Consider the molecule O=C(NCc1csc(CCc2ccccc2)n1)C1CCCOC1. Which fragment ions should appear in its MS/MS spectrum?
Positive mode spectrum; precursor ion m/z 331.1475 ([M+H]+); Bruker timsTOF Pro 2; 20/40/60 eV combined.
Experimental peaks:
67.0546 0.03
70.9953 0.09
85.0651 0.05
91.0546 0.04
128.0623 0.03
132.0811 0.04
161.0424 0.04
168.0815 0.11
169.0882 0.06
187.0450 0.03
202.0690 1.00
204.0664 0.06
219.0953 0.10
331.1482 0.83
CCS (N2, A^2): 177.5
